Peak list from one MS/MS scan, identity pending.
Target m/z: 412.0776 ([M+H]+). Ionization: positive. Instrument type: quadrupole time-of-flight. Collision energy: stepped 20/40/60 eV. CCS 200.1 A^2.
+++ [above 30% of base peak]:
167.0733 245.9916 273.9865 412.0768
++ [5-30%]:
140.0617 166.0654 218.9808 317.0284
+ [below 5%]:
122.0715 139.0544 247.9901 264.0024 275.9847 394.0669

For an [M+H]+ ion, the uncharged species has mass 412.0776 - 1.0073 = 411.0703 Da.
The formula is C19H18BrN5O (+2.1 ppm, RDBE 13).
Fragment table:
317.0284 C15H14BrN2O+, loss of C4H5N3
273.9865 C13H9BrNO+, loss of C6H10N4
245.9916 C12H9BrN+, loss of C7H10N4O
167.0733 C12H9N+, loss of C7H10BrN4O
166.0654 C12H8N+, loss of C7H11BrN4O
122.0715 C6H8N3+, loss of C13H11BrN2O
Substructure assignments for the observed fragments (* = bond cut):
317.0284 *CCNC(=O)c1ccc(-c2cccc(Br)c2)nc1C
273.9865 *C(=O)c1ccc(-c2cccc(Br)c2)nc1C
245.9916 *c1ccc(-c2cccc(Br)c2)nc1C
167.0733 *c1cccc(-c2ccc(*)c(C)n2)c1
Confirmed: Cc1nc(-c2cccc(Br)c2)ccc1C(=O)NCCNc1ncccn1 (C19H18BrN5O).
